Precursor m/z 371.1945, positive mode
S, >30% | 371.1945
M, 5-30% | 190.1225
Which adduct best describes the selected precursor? [M+Na]+. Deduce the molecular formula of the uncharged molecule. C19H28N2O4. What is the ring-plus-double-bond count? 7. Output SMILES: Cc1cc(COCC(=O)N2CC(C)(C)OC3(CC4CCC3C4)C2)no1. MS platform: Orbitrap ID-X. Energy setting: NCE 20%.
